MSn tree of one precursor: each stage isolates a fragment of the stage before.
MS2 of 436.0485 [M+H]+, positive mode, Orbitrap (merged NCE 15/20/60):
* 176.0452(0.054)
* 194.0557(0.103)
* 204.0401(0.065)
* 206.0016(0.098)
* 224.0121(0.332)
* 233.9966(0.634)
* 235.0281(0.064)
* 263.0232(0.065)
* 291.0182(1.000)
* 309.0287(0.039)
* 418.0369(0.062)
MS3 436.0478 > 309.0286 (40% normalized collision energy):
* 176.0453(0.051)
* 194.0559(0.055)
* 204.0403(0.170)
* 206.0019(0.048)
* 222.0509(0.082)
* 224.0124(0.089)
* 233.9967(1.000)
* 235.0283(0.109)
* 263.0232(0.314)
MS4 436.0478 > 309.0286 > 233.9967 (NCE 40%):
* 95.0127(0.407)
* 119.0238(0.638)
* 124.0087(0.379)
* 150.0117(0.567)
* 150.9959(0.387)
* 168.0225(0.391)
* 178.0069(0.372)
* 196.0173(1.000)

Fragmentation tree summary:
C17H15ClN5O5S+ -(C6H6ClN)-> C11H9N4O5S+ -(C2H5NO2)-> C9H4N3O3S+
Elemental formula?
C17H14ClN5O5S
Any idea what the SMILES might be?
O=C(O)CCc1nc2c(=O)[nH]c(SCC(=O)Nc3cccc(Cl)c3)nc2[nH]c1=O
